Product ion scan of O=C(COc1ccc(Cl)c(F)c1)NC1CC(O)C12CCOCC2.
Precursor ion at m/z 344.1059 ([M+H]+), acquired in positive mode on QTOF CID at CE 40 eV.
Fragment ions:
Product m/z = 77.038, 91.053, 93.036, 93.072, 95.029, 95.050, 96.080, 97.067, 103.054, 105.071, 110.098, 123.080, 133.064, 140.108, 148.078, 159.000
Intensity = 56, 34, 23, 41, 34, 33, 31, 39, 100, 82, 31, 23, 26, 33, 34, 25
label = C6H5+, -, -, -, C6H4F+, -, -, C6H9O+, C8H7+, -, C7H12N+, C8H11O+, -, C8H14NO+, -, -
Collision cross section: 179.7
